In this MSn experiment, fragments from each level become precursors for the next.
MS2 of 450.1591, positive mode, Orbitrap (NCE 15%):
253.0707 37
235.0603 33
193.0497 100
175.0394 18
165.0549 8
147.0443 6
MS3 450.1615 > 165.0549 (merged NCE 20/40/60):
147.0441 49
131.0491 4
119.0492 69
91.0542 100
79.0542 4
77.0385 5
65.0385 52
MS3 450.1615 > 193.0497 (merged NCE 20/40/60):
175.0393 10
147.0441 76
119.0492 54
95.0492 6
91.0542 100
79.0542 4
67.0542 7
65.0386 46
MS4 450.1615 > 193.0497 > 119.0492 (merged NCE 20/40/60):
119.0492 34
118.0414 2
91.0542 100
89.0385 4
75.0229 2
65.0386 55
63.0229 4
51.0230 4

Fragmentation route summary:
C18H28NO12+ -(C9H19NO9)-> C9H9O3+
C18H28NO12+ -(C8H19NO8)-> C10H9O4+ -(C2H2O3)-> C8H7O+
ADDUCT: [M+NH4]+
FORMULA: C18H24O12
CLASS: Terpene glycosides
NP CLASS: Terpenoids; Monoterpenoids
SMILES: CC(=O)OCC1=CC(O)C2C(C(=O)O)=COC(OC3OC(CO)C(O)C(O)C3O)C12
NAME: Asperulosidic acid
